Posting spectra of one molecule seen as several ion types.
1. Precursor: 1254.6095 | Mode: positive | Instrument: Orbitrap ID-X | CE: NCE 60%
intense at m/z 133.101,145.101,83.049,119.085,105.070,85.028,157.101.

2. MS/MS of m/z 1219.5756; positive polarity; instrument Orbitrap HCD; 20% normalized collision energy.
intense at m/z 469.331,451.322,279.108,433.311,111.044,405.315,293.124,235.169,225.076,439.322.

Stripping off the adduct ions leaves 1236.5757 from 1254.6095 as [M+NH4]+, 1236.5789 from 1219.5756 as [M+H-H2O]+.
Determine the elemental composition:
C58H92O28
Q: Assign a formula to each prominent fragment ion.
from the [M+H-H2O]+ precursor, 293.124 C12H21O8+; 279.108 C11H19O8+; 111.044 C6H7O2+
Which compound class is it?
Lipids and lipid-like molecules > Prenol lipids > Terpene glycosides
Natural-product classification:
Terpenoids > Triterpenoids > Oleanane triterpenoids
Structure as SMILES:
C1(O)C(OC2C(O)CC3(C)C(C(O)CC4(C)C3CC=C3C5CC(C)(C)CCC5(C(=O)OC5OCC(O)C(O)C5OC5OC(C)C(OC6OCC(O)C(OC7OC(C)C(O)C(O)C7O)C6O)C(O)C5O)CCC34C)C2(C)CO)OC(C(=O)O)C(O)C1O
Proper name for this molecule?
Butyroside C
Family-level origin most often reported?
Sapotaceae
